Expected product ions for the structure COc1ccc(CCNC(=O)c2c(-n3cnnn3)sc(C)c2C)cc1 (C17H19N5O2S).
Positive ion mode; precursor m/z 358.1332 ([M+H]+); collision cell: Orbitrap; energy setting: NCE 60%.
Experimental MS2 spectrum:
    79.054/0.34 C6H7+
    103.054/0.26 C8H7+
    105.070/0.91 C8H9+
    120.057/0.15
    124.021/0.09 C6H6NS+
    126.037/0.28 C6H8NS+
    135.080/1.00 C9H11O+
    151.032/0.16
    153.048/0.25
    154.032/0.15 C7H8NOS+
    179.027/0.72
    269.074/0.10
